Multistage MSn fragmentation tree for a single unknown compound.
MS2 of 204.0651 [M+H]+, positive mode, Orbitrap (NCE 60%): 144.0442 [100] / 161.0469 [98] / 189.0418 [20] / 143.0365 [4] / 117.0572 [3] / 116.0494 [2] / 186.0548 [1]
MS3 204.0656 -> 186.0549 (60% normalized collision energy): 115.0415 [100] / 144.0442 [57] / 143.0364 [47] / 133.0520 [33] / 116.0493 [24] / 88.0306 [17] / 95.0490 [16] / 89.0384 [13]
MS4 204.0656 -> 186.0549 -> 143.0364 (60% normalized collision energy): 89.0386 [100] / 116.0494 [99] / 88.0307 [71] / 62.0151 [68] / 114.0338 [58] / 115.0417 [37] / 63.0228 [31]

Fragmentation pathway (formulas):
C11H10NO3+ -(H2O)-> C11H8NO2+ -(C2H3O)-> C9H5NO+
FORMULA: C11H9NO3
SMILES: COc1ccc(C(=O)O)c2cnccc12
